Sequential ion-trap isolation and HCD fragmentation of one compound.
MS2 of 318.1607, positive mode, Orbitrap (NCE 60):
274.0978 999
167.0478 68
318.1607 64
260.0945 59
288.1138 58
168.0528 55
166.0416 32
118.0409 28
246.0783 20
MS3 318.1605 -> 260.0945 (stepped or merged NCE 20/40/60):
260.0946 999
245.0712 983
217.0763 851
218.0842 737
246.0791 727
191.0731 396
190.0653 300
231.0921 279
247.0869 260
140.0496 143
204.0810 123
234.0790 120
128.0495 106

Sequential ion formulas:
C20H20N3O+ -(C3H8N)-> C17H12N2O+
1. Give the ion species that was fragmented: [M]+
2. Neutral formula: C20H20N3O+
3. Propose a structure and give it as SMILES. CC[N+](CC)=c1ccc2nc3c(cc(N)c4ccccc43)oc-2c1
4. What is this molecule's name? nile blue(1+)
